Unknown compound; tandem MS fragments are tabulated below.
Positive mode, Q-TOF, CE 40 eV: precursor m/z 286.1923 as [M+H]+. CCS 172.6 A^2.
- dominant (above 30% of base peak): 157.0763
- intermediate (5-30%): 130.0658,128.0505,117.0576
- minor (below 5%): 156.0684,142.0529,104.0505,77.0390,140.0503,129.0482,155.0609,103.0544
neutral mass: 285.1841
precursor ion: C17H24N3O+
formula: C17H23N3O
smiles: CC(O)C1CCCCN1Cc1cnn(-c2ccccc2)c1
name: 1-{1-[(1-phenyl-1H-pyrazol-4-yl)methyl]piperidin-2-yl}ethan-1-ol
